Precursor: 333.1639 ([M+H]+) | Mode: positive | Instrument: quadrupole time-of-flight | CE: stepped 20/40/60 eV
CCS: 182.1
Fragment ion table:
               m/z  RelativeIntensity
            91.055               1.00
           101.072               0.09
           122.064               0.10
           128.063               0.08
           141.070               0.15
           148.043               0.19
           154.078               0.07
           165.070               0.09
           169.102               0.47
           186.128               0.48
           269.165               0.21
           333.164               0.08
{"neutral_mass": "332.1558", "precursor_ion": "C18H25N2O2S+", "fragments": "269.165 C17H21N2O+, 186.128 C13H16N+, 169.102 C13H13+, 148.043 C5H10NO2S+, 91.055 C7H7+", "formula": "C18H24N2O2S", "rdbe": "8", "groups": "urea; benzene ring; pyrrolidine", "smiles": "C12CCC(C=C(c3ccccc3)C1)N2C(=O)NC(C)CS(C)=O"}
